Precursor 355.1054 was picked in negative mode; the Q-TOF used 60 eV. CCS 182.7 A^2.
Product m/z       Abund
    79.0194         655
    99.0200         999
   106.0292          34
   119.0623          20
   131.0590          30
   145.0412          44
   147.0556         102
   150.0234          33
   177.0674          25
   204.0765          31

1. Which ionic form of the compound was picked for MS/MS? [M-H]-
2. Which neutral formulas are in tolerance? C17H16N4O5 (+1.7 ppm), C18H20F3O2P (-7.4 ppm), C11H21ClN4O7 (+7.9 ppm), C15H23F3O2S2 (+9.9 ppm); 103 CHNOPSFCl formulas within 10 ppm
3. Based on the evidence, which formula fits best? C17H16N4O5
4. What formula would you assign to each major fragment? 147.0556 C8H7N2O-; 99.0200 C3H3N2O2-; 79.0194 C5H3O-
5. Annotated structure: O=C(CNC(=O)c1ccco1)Nc1cccc(CN2C(=O)CNC2=O)c1
